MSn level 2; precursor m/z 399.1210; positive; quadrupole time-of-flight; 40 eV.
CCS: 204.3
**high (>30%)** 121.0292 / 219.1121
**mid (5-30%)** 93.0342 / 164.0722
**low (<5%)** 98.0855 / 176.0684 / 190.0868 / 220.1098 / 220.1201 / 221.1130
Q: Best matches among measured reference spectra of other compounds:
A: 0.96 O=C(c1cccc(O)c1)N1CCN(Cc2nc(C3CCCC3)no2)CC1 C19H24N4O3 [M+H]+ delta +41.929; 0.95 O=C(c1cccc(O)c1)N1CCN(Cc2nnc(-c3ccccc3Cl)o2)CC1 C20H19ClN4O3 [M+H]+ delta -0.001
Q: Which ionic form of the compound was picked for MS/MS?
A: [M+H]+
Q: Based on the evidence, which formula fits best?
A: C20H19ClN4O3
Q: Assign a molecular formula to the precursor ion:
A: C20H20ClN4O3+
Q: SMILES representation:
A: O=C(c1cccc(O)c1)N1CCN(Cc2nnc(-c3cccc(Cl)c3)o2)CC1
Q: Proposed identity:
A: 3-(4-{[5-(3-chlorophenyl)-1,3,4-oxadiazol-2-yl]methyl}piperazine-1-carbonyl)phenol
